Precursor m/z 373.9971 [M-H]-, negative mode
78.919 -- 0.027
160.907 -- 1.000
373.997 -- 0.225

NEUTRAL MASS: 375.0041
FORMULA: C16H14BrN3OS
FRAGMENTS: 160.907 C4H2BrS-
GROUPS: amide, benzene ring, thiophene, pyrazole, aryl bromide
SMILES: c1csc(C(=O)Nc2cc(C)nn2-c2ccc(C)cc2)c1Br
INSTRUMENT: Bruker timsTOF Pro 2
COLLISION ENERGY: 20 eV
CCS: 180.5
